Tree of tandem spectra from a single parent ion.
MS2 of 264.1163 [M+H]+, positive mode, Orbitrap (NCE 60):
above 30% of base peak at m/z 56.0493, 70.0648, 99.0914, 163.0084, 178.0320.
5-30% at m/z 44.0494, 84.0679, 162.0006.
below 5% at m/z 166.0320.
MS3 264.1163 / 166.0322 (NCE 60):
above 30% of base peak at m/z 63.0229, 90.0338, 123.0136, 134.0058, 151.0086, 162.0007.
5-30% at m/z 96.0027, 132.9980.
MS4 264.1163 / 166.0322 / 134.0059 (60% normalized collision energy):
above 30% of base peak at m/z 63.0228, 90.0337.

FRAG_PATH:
C13H18N3OS+, minus C5H10N2 gives C8H8NOS+, minus CH4O gives C7H4NS+
{"formula": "C13H17N3OS", "smiles": "COc1ccc2nc(CN3CCNCC3)sc2c1"}
